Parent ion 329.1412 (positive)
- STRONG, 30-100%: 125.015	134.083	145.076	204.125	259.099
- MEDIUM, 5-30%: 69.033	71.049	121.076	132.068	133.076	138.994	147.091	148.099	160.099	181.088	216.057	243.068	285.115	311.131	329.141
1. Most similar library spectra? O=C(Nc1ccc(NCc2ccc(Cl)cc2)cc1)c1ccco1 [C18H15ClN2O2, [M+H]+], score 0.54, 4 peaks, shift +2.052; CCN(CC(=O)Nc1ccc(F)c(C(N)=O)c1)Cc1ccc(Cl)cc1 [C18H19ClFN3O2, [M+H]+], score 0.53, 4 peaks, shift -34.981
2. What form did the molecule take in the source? [M+H]+
3. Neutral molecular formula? C19H21ClN2O
4. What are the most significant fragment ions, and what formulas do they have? 285.115 C17H18ClN2+, 259.099 C15H16ClN2+, 216.057 C13H11ClN+, 204.125 C12H16N2O+, 147.091 C9H11N2+, 145.076 C9H9N2+, 134.083 C8H10N2+, 125.015 C7H6Cl+
5. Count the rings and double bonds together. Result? 10
6. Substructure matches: ketone, aniline nitrogen, benzene ring, piperidine, aryl chloride
7. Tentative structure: CC1CCN(c2cc(N)cc(C(=O)c3ccc(Cl)cc3)c2)CC1
8. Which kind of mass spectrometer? Orbitrap ID-X
9. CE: NCE 45%
